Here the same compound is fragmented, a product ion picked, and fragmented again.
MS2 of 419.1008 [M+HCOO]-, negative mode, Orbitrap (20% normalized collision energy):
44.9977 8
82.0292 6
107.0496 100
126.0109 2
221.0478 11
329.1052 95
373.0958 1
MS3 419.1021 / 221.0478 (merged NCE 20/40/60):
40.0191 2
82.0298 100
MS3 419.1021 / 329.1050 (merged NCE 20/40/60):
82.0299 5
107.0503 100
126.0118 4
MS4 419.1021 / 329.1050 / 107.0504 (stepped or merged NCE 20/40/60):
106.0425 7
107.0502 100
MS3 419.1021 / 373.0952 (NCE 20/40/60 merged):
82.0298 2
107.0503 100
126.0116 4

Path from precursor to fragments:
C20H20ClN2O6-, minus C9H10O5 gives C11H10ClN2O-
C20H20ClN2O6-, minus C2H2O4 gives C18H18ClN2O2-, minus C11H11ClN2O gives C7H7O-
C20H20ClN2O6-, minus CH2O2 gives C19H18ClN2O4-
- Which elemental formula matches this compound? C19H19ClN2O4
- Deduced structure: Cc1ccccc1OCC(=O)NCC1CN(c2cccc(Cl)c2)C(=O)O1
